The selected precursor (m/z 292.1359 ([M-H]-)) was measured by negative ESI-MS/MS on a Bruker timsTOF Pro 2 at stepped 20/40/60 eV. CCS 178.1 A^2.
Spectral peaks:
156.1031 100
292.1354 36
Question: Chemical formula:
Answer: C16H20FNO3
Question: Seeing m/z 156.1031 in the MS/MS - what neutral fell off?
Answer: C8H5FO
Question: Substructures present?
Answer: carboxylic acid; amide; benzene ring; aryl fluoride
Question: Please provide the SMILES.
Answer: O=C(Cc1ccc(F)cc1)NC1CCCCCC1C(=O)O
